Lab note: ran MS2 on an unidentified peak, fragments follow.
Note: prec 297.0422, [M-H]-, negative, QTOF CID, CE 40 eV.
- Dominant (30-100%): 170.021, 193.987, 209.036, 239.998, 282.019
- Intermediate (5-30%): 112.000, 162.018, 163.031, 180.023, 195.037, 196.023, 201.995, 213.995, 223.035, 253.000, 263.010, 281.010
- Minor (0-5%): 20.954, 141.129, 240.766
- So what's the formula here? C12H9F3N4S
- Molecular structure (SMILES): C(Sc1ccc(C#N)c(C(F)(F)F)c1)c1nncn1C
